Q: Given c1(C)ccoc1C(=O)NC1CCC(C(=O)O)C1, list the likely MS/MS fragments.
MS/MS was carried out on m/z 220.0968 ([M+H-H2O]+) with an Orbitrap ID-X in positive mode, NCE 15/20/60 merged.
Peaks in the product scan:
<pre>
peak 109.028 I=100
peak 53.038 I=12
peak 220.097 I=10
peak 81.033 I=7
peak 65.038 I=4
peak 174.091 I=2
</pre>
